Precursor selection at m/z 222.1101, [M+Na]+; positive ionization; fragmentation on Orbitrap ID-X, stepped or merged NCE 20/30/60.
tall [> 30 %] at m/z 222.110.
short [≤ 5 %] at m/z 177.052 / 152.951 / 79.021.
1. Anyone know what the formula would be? C10H17NO3
2. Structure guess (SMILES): C1CC(C(=O)N(C)C)CCC1C(=O)O
